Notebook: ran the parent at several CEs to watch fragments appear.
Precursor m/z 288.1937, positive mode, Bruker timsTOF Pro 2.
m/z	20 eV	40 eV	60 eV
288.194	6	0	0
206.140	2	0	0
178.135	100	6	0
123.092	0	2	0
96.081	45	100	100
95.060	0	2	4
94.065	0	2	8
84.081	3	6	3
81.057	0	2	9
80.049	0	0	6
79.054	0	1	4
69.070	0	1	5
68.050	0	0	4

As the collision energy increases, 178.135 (C10H16N3+) gives way to 96.081 (C6H10N+) as the dominant ion.
ADDUCT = [M+H]+
FRAGMENTS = 178.135 C10H16N3+; 96.081 C6H10N+
FORMULA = C14H21N7
SMILES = c1(CN2CCCC2Cn2cc(C)cn2)nnnn1C1CC1
NAME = 1-cyclopropyl-5-({2-[(4-methyl-1H-pyrazol-1-yl)methyl]pyrrolidin-1-yl}methyl)-1H-1,2,3,4-tetrazole
